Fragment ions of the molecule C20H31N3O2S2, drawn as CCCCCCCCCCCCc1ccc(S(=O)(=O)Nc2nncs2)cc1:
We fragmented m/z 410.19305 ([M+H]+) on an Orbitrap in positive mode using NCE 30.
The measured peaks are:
# +++ >30%
91.05410 [C7H7+]
# ++ 5-30%
139.02119 [C7H7OS+]	123.02626 [C7H7S+]	105.06984 [C8H9+]	57.06979 [C4H9+]	179.05281 [C10H11OS+]	410.19659	81.06979 [C6H9+]
